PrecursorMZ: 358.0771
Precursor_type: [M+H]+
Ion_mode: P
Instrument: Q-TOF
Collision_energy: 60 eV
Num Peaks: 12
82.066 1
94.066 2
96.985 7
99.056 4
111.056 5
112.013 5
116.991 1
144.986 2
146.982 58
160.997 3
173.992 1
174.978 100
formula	C15H14ClF2N3O3
smiles	n1(C)cc(OC2COCC2NC(=O)c2cc(F)c(Cl)cc2F)cn1
